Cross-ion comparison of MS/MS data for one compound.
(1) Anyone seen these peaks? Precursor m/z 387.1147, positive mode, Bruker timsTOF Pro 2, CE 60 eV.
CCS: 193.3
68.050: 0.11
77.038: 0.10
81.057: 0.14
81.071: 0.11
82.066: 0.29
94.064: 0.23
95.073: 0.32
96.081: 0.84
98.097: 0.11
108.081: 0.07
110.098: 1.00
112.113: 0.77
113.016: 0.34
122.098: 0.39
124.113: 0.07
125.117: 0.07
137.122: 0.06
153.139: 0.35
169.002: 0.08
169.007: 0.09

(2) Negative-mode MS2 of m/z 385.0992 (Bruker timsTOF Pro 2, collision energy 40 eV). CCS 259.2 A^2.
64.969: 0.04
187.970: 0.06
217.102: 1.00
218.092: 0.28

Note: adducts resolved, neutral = 386.1074 from 387.1147 as [M+H]+, 386.1065 from 385.0992 as [M-H]-.
FORMULA: C17H23ClN2O4S
FRAGMENTS: from the [M+H]+ precursor, 153.139 C9H17N2+; 122.098 C8H12N+; 112.113 C7H14N+; 110.098 C7H12N+; 96.081 C6H10N+
SMILES: Cc1c(C(=O)O)cc(Cl)cc1S(=O)(=O)N1CCC2(CCCN(C)C2)C1
